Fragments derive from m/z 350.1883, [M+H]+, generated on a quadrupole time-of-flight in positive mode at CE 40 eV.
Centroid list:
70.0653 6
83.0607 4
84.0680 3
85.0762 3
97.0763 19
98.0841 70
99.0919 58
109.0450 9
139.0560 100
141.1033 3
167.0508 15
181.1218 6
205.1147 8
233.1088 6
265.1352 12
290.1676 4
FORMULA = C18H24FN3O3
SMILES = COC(=O)C(c1ccc(F)cc1)N1CCN(CC(=O)NC2CC2)CC1
